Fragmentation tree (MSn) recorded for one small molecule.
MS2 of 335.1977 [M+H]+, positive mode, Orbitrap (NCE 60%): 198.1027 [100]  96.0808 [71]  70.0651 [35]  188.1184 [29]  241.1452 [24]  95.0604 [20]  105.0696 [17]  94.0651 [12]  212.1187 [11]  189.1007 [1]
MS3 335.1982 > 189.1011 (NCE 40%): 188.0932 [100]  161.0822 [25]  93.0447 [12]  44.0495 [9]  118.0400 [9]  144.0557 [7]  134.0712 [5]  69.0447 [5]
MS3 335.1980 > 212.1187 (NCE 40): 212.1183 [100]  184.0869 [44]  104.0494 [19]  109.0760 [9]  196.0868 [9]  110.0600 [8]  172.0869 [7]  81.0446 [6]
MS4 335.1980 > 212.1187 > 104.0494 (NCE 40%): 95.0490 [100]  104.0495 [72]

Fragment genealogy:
C19H23N6+ -(C6H9N3)-> C13H14N3+
{"formula": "C19H22N6", "smiles": "Cc1ccnc(CN2CCC(c3nc(-c4ccccc4)n[nH]3)CC2)n1"}
